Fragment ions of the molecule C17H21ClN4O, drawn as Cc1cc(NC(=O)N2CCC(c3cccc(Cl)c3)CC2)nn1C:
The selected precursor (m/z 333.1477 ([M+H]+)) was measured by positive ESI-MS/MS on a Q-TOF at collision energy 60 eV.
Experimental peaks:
mz,intensity
69.0457,21
83.0618,42
84.0820,24
95.0616,36
110.0722,341
115.0551,73
116.0632,64
122.0362,33
123.0437,56
125.0163,308
127.0548,22
128.0627,67
129.0708,162
138.0674,999
139.0321,26
143.0865,32
144.0941,52
151.0317,65
196.0898,124
Ion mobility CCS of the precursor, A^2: 187.9
